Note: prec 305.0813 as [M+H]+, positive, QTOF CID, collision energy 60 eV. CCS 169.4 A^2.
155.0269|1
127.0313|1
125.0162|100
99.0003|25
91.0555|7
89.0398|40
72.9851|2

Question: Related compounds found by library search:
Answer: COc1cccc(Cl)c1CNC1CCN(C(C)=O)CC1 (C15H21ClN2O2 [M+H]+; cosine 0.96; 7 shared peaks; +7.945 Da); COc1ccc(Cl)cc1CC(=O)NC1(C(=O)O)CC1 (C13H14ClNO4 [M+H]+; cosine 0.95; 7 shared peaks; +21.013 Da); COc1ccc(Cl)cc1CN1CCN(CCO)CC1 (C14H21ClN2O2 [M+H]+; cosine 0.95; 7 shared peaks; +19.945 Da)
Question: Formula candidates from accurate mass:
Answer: C9H16ClF3N4S (+1.3 ppm), C14H13ClN4O2 (+4.3 ppm), C20H13FS (+6.0 ppm), C11H19ClF2O3S (+9.5 ppm), C16H16O4S (-9.6 ppm); 68 CHNOPSFCl formulas within 10 ppm
Question: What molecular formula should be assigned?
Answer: C14H13ClN4O2
Question: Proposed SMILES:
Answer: COc1ccc(Cl)cc1CNc1ncnc2onc(C)c12
Question: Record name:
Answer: N-[(5-chloro-2-methoxyphenyl)methyl]-3-methyl-[1,2]oxazolo[5,4-d]pyrimidin-4-amine
